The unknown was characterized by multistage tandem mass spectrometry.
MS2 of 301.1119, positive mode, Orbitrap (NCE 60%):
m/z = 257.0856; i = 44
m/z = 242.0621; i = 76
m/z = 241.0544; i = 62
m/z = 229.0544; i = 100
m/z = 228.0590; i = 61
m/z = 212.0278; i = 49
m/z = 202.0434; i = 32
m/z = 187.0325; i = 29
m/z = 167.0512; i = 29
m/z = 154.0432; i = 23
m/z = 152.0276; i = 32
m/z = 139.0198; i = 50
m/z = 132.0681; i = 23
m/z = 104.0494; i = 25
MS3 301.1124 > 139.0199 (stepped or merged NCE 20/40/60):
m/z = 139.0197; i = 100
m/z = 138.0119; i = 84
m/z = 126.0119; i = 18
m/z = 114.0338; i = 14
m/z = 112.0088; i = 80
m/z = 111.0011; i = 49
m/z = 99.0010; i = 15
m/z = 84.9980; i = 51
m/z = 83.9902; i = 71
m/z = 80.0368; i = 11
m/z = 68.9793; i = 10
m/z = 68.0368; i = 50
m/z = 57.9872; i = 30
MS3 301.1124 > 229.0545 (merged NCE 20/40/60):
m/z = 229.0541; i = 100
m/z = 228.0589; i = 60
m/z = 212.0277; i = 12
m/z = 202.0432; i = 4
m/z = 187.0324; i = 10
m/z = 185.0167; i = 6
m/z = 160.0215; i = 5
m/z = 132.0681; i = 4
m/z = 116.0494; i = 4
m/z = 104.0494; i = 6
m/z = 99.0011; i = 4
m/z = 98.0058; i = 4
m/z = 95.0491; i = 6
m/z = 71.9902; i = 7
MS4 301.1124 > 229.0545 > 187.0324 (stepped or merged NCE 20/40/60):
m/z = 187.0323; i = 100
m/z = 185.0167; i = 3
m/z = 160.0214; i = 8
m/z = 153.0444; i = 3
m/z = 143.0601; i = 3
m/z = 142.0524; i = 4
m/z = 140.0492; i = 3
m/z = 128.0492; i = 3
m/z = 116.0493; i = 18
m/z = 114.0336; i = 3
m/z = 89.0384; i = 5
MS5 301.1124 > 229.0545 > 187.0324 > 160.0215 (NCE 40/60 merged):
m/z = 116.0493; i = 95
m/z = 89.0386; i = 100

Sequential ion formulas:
C15H17N4OS+ -(C4H8O)-> C11H9N4S+ -(CH2N2)-> C10H7N2S+ -(CHN)-> C9H6NS+
What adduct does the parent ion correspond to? [M+H]+
Predicted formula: C15H16N4OS
Structure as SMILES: CCN(CCO)c1ncnc2c(-c3ccccc3)nsc12
